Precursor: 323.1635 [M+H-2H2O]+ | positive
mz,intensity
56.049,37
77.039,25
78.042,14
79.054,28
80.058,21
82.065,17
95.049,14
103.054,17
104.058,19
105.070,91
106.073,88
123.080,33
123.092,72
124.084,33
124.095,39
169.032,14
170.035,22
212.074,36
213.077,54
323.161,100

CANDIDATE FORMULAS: C21H26O5 (-1.9 ppm), C12H25F3N6OS (+3.0 ppm), C10H28ClN8O2P (+3.4 ppm); 30 CHNOPSFCl formulas within 5 ppm
FORMULA: C21H26O5
PRECURSOR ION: C21H23O3+
FRAGMENTS: 123.080 C8H11O+; 105.070 C8H9+; 103.054 C8H7+; 79.054 C6H7+; 77.039 C6H5+
SMILES: CC(=O)OCC12COC(c3ccc4c(c3)OCO4)C(C(C)=CC1C)C2C
INSTRUMENT: Orbitrap ID-X, MSn scans merged into one pseudo-MS2
COLLISION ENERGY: stepped or merged NCE 20/30/40/60
